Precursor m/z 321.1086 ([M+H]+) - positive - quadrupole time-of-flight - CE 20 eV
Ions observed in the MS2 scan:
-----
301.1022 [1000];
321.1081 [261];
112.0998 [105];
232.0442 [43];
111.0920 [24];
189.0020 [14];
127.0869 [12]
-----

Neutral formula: C13H18F2N2O3S. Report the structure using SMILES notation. COc1cc(S(=O)(=O)N2CCNCC(C)(F)C2)ccc1F. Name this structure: 6-fluoro-1-(4-fluoro-3-methoxybenzenesulfonyl)-6-methyl-1,4-diazepane.
